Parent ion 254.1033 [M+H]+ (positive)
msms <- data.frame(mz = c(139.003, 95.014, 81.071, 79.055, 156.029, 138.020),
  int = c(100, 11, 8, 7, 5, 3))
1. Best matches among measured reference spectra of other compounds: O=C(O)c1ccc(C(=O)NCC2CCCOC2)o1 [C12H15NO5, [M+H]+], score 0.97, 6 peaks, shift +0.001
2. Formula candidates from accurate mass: C9H16FNO6 (-0.6 ppm), C12H15NO5 (+4.0 ppm), C7H16ClN5O3 (+7.3 ppm), C12H16ClN3O (-8.6 ppm); 13 CHNOPSFCl formulas within 10 ppm
3. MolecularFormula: C12H15NO5
4. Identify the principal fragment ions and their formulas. 156.029 C6H6NO4+; 139.003 C6H3O4+; 95.014 C5H3O2+; 81.071 C6H9+; 79.055 C6H7+
5. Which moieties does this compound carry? carboxylic acid; amide; furan
6. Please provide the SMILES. O=C(O)c1ccc(C(=O)NCCC2CCCO2)o1
7. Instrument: Bruker timsTOF Pro 2
8. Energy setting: 40 eV
